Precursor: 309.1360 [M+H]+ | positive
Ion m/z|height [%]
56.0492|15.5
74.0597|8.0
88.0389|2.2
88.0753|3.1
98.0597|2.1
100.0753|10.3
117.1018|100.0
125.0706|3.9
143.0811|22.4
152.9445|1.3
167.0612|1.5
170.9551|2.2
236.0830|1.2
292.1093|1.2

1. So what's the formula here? C14H17FN4O3
2. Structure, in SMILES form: NCC1CN(C(=O)NCc2noc3ccc(F)cc23)CCO1
3. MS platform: Orbitrap ID-X
4. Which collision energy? NCE 30
